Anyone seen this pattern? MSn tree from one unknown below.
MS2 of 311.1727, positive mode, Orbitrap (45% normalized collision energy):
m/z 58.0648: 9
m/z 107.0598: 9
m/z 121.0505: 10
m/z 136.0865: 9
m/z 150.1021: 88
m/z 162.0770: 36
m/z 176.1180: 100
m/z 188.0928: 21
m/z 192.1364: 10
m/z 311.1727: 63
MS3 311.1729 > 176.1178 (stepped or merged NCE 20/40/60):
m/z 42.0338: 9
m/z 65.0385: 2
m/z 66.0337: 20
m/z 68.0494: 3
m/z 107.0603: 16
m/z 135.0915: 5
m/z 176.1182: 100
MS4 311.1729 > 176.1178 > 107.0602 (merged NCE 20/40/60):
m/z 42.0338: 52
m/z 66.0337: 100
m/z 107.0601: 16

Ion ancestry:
C15H19N8+ -(C5H5N5)-> C10H14N3+ -(C4H7N)-> C6H7N2+
Which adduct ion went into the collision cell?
[M+H]+
Candidate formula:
C15H18N8
Propose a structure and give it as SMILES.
Cc1cc(N2CCN(c3ccc4nncn4n3)CC2)nc(C)n1
